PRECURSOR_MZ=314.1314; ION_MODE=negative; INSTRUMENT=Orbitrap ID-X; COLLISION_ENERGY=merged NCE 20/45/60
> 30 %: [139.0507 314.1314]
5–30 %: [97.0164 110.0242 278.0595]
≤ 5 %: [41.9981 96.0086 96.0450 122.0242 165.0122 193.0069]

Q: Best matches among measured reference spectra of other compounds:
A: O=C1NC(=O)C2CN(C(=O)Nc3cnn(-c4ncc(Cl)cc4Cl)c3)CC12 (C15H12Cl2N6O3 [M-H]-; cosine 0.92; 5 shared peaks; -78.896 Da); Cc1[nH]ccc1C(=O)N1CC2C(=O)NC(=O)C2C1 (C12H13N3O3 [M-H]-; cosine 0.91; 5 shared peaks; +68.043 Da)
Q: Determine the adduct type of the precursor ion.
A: [M-H]-
Q: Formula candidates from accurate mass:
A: C14H19F2N3O3 (-2.4 ppm), C14H22ClF4N (+3.1 ppm), C15H23FNO3P (-4.1 ppm), C16H23ClFNO2 (-4.6 ppm); 18 CHNOPSFCl formulas within 5 ppm
Q: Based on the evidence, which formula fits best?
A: C14H19F2N3O3
Q: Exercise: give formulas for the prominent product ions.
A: 139.0507 C6H7N2O2-, 122.0242 C6H4NO2-, 110.0242 C5H4NO2-, 97.0164 C4H3NO2-, 96.0086 C4H2NO2-, 41.9981 CNO-
Q: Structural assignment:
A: O=C1NC(=O)C2CN(C(=O)NCC3CCCCC3(F)F)CC12
Q: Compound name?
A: (3aR,6aS)-N-[(2,2-difluorocyclohexyl)methyl]-4,6-dioxo-octahydropyrrolo[3,4-c]pyrrole-2-carboxamide
